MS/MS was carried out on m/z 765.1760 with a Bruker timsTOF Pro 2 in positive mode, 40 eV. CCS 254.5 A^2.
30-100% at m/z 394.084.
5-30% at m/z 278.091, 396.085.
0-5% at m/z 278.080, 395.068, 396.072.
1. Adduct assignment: [2M+Na]+
2. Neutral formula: C18H17N3O4S
